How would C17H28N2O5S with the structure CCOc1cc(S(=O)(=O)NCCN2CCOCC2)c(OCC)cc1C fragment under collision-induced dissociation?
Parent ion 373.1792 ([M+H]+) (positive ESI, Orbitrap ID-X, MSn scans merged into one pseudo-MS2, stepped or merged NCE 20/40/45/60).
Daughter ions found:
42.034:188[C2H4N+] 56.049:159[C3H6N+] 67.054:86[C5H7+] 68.997:76 70.065:213[C4H8N+] 77.038:88[C6H5+] 79.054:80[C6H7+] 95.049:57[C6H7O+] 95.085:52 100.076:706[C5H10NO+] 105.070:62[C8H9+] 114.091:999[C6H12NO+] 151.075:508[C9H11O2+] 193.064:259[C6H13N2O3S+] 262.099:62 373.178:554[C17H29N2O5S+]
